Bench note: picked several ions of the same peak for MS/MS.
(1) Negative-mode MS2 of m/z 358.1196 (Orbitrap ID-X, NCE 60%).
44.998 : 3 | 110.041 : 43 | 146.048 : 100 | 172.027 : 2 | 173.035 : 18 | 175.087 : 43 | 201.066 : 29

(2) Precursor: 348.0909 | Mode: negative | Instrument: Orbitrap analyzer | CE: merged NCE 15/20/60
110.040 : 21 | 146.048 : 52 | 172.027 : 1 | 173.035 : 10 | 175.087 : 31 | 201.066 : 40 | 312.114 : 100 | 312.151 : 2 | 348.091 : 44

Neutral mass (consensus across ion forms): 313.1214 from 358.1196 as [M+HCOO]-; 313.1215 from 348.0909 as [M+Cl]-
1. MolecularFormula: C17H16FN3O2
2. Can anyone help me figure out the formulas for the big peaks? from the [M+HCOO]- precursor, 201.066 C11H9N2O2-, 175.087 C10H11N2O-, 173.035 C9H5N2O2-, 146.048 C8H6N2O-, 110.041 C6H5FN-
3. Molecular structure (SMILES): CCN1C(=O)Cc2cc(NC(=O)Nc3ccc(F)cc3)ccc21
